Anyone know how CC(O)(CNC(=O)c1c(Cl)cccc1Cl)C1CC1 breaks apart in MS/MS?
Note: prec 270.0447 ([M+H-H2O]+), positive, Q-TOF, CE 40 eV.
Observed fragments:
strong (>30%): 172.9566 [C7H3Cl2O+] 144.9618 [C6H3Cl2+]
medium (5-30%): 108.9848 [C6H2Cl+] 81.0704 [C6H9+]
weak (<5%): 79.0544 [C6H7+]
Collision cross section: 152.2
